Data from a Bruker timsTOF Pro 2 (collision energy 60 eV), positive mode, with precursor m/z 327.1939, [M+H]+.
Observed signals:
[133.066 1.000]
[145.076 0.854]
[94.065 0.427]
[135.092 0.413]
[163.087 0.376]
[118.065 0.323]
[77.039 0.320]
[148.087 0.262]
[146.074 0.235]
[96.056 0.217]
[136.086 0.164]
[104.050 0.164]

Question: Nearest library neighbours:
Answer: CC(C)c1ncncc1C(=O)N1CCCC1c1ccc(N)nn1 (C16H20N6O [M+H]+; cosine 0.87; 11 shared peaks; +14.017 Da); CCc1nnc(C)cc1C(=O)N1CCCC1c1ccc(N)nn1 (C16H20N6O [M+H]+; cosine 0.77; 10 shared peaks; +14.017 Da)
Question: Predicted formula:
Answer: C17H22N6O
Question: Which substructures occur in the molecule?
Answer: amide, pyrrolidine, pyrimidine
Question: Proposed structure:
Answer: Cc1ncc(C(=O)N2CCCC2c2ccc(N)nn2)c(C(C)C)n1
Question: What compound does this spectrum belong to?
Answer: 6-{1-[2-methyl-4-(propan-2-yl)pyrimidine-5-carbonyl]pyrrolidin-2-yl}pyridazin-3-amine
